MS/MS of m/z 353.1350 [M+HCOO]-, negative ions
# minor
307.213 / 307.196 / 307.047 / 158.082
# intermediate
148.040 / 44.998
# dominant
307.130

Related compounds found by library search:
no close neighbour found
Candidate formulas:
C13H22F2N2O2S (-0.7 ppm), C15H20N2O5 (-1.4 ppm), C16H24N2S2 (-4.2 ppm), C15H23ClF2O2 (+4.3 ppm); 14 CHNOPSFCl formulas within 5 ppm
Which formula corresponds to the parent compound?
C15H20N2O5
Precursor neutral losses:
CH2O2 (formic acid from the adduct) to 307.130
SMILES:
COCCC(C)(O)CNC(=O)Cn1c(=O)oc2ccccc21
Which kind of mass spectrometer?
Orbitrap ID-X
Energy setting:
NCE 15%
